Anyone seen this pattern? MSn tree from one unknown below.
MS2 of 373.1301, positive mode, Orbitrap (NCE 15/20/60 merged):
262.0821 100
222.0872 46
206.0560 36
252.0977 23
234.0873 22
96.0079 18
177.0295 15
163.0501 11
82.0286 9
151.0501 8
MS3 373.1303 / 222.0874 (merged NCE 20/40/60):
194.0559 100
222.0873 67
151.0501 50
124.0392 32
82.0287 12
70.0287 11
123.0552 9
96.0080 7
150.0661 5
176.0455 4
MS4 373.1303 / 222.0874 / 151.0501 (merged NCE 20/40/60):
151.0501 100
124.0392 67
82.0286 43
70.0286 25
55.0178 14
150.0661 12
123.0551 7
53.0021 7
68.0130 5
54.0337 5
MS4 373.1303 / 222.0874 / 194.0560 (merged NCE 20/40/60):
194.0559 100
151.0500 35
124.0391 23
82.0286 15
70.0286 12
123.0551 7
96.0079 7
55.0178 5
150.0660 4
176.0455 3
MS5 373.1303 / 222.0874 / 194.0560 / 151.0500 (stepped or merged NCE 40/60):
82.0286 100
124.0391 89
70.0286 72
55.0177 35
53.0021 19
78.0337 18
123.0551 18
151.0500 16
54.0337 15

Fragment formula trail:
C18H18FN4O4+, minus C8H6FNO gives C10H12N3O3+, minus C2H4 gives C8H8N3O3+, minus CHNO gives C7H7N2O2+
ADDUCT: [M+H]+
FORMULA: C18H17FN4O4
SMILES: c1cnc2c(c1OCC)c(=O)n(CC(=O)Nc1ccccc1F)c(=O)n2C
